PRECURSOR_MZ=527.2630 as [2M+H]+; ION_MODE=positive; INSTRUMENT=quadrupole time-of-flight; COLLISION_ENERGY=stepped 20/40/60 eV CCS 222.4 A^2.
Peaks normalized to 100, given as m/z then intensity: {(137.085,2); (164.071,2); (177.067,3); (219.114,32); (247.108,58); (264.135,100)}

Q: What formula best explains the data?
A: C13H17N3O3
Q: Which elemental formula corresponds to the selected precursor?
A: C26H35N6O6+
Q: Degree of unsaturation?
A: 7
Q: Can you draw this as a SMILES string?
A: CC(C)c1cc(C(=O)NC2(C(N)=O)CC2)cc(O)n1
Q: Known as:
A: N-(1-carbamoylcyclopropyl)-2-hydroxy-6-(propan-2-yl)pyridine-4-carboxamide
